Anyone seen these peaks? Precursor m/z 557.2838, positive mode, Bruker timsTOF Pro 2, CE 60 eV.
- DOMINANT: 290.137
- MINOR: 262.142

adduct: [2M+Na]+
formula: C14H21NO4
fragments: 290.137 C14H21NNaO4+
rdbe: 5
smiles: CCC1CCC(C(=O)NC2CC2C2CC2C(=O)O)O1
name: (1RS&,1'RS&&,2RS&,2'RS&&)-2'-[(2RS,5RS)-5-ethyloxolane-2-amido]-[1,1'-bi(cyclopropane)]-2-carboxylic acid
